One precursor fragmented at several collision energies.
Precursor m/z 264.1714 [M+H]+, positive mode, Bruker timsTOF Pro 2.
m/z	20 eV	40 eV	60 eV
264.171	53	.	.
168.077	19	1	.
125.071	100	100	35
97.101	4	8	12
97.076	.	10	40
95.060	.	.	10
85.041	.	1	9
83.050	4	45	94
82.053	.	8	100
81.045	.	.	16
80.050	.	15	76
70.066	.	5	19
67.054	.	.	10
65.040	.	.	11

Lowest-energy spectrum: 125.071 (C6H9N2O+) on top. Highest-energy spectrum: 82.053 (C4H6N2+) on top.
FRAGMENTS: 168.077 C7H10N3O2+; 125.071 C6H9N2O+; 97.101 C7H13+; 97.076 C5H9N2+; 95.060 C5H7N2+; 83.050 C5H7O+; 82.053 C4H6N2+; 81.045 C4H5N2+
FORMULA: C14H21N3O2
SMILES: C1CCC(C)(CNC(=O)c2nnc(C3(C)CC3)o2)C1
